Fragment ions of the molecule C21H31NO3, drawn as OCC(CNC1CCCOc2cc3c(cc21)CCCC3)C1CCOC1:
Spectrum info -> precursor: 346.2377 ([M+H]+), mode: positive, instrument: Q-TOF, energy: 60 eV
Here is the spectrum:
[91.0543, 210 <C7H7+>; 105.0700, 261 <C8H9+>; 117.0701, 141 <C9H9+>; 131.0495, 140 <C9H7O+>; 131.0860, 534 <C10H11+>; 141.0703, 154 <C11H9+>; 144.0572, 142 <C10H8O+>; 145.0652, 135 <C10H9O+>; 145.1019, 460 <C11H13+>; 159.0809, 1000 <C11H11O+>; 173.0966, 137 <C12H13O+>; 201.1281, 299 <C14H17O+>]
